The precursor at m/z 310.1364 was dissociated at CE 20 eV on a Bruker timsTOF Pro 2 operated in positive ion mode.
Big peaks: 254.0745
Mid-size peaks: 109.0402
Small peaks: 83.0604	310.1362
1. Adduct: [M+H]+
2. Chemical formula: C15H17F2N3O2
3. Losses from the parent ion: C4H8 (butene) to 254.0745
4. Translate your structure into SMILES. n1(C)cc(C(=O)Nc2cc(F)c(OC(C)(C)C)c(F)c2)cn1
